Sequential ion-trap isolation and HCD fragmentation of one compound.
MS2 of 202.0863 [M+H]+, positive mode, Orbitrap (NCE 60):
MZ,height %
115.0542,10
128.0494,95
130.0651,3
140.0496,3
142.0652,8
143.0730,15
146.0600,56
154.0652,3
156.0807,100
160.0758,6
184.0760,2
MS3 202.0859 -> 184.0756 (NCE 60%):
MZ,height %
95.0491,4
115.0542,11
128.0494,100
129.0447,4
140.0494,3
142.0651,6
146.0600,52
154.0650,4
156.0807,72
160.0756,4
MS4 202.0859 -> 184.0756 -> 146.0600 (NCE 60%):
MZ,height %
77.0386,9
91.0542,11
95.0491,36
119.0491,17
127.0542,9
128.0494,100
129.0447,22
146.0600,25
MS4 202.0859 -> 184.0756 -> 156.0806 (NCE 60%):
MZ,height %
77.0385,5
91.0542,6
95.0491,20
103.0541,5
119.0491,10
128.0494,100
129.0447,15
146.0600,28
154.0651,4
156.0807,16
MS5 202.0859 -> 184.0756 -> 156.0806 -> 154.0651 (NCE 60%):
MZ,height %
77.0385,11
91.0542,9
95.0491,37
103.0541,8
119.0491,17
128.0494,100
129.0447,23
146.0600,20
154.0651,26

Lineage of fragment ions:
C12H12NO2+ -(H2O)-> C12H10NO+ -(C3H2)-> C9H8NO+
C12H12NO2+ -(H2O)-> C12H10NO+ -(CO)-> C11H10N+ -(H2)-> C11H8N+
Formula	C12H11NO2
Name	2-quinolinepropanoic acid
Smiles	O=C(O)CCc1ccc2ccccc2n1
